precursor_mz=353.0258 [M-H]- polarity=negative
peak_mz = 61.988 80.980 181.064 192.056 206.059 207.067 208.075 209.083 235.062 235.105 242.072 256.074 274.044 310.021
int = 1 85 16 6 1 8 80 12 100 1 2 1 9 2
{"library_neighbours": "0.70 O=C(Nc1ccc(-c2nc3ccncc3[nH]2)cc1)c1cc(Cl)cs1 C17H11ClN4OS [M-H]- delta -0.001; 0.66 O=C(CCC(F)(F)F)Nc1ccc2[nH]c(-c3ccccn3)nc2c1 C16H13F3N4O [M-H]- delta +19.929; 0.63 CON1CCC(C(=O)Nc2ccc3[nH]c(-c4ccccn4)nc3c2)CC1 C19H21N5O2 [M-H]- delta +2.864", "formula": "C17H11ClN4OS", "rdbe": "14", "groups": "amide; benzene ring; pyridine; thiophene; imidazole; aryl chloride", "smiles": "O=C(Nc1ccc(-c2nc3ccncc3[nH]2)cc1)c1csc(Cl)c1", "instrument": "Orbitrap ID-X", "collision_energy": "NCE 60"}
